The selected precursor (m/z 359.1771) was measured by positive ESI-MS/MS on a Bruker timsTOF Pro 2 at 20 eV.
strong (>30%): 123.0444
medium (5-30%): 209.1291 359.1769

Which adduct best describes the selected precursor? [M+H]+
Anyone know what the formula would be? C20H23FN2O3
Going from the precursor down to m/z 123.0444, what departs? C13H17FN2O
Molecular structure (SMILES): Cc1cc(C(=O)N2CCN(C(=O)C(C)c3ccccc3F)CC2)c(C)o1
